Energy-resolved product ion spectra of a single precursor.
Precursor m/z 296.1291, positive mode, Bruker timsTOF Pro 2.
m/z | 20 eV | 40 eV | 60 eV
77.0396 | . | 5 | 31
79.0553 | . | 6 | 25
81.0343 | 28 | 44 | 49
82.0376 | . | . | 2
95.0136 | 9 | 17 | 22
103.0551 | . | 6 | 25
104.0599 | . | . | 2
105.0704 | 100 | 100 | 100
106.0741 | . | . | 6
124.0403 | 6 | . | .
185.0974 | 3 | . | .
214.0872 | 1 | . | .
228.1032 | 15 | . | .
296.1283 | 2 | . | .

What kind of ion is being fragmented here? [M+H]+. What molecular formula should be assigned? C18H17NO3. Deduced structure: Cc1ccc(CN(Cc2ccco2)C(=O)c2ccco2)cc1.
